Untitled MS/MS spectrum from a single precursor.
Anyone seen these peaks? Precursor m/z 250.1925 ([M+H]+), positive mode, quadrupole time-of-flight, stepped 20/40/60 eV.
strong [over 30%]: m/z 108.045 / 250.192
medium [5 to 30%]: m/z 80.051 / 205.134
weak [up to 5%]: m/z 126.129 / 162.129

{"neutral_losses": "C2H7N (dimethylamine or ethylamine) to 205.134", "formula": "C14H23N3O", "rdbe": "5", "smiles": "CN(C)C1CC(NC(=O)c2cccn2C)C1(C)C", "name": "N-[3-(dimethylamino)-2,2-dimethylcyclobutyl]-1-methyl-1H-pyrrole-2-carboxamide"}
